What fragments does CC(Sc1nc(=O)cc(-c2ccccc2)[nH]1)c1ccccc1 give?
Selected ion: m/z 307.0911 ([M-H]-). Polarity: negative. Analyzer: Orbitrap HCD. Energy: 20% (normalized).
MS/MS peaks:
- 57.975: 68
- 171.056: 71 = C10H7N2O-
- 202.021: 23
- 203.028: 827 = C10H7N2OS-
- 292.067: 42 = C17H12N2OS-
- 307.090: 1000 = C18H15N2OS-
